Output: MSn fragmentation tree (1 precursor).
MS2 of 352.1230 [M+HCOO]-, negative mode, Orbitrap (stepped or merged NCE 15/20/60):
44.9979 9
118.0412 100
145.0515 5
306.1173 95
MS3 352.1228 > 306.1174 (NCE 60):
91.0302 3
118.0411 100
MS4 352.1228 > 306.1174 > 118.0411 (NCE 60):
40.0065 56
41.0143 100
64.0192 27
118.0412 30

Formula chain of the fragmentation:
C15H16F2N5O3- -(CH2O2)-> C14H14F2N5O-
Q: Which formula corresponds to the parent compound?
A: C14H15F2N5O
Q: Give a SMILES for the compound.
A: O=C(NC1CCC(F)(F)CC1)c1cccnc1-n1cncn1
